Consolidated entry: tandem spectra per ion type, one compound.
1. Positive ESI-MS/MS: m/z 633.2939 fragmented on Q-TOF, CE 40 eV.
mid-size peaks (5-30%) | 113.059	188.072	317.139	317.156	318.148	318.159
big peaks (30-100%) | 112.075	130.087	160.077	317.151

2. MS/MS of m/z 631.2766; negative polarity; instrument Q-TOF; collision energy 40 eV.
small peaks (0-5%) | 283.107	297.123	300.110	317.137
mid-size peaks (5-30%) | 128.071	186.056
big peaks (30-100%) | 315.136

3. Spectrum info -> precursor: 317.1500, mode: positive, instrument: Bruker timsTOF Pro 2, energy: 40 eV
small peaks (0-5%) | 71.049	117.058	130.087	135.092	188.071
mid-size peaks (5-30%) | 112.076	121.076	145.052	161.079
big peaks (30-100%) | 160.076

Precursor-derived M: 316.1433 from 633.2939 as [2M+H]+, 316.1419 from 631.2766 as [2M-H]-, 316.1427 from 317.1500 as [M+H]+.
FORMULA: C17H20N2O4
FRAGMENTS: from the [2M-H]- precursor, 315.136 C17H19N2O4-; 186.056 C11H8NO2-; 128.071 C6H10NO2-
SMILES: COc1ccc2[nH]cc(CC(=O)NC3CC(CC(=O)O)C3)c2c1
NAME: 2-{3-[2-(5-methoxy-1H-indol-3-yl)acetamido]cyclobutyl}acetic acid
